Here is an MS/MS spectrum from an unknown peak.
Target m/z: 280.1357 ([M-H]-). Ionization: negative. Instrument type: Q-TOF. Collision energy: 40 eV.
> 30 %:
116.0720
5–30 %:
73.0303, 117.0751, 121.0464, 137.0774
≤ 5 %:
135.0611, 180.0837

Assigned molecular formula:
C15H20FNO3
Annotated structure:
CCC(C(=O)NC(C)C(C)C(=O)O)c1ccc(F)cc1
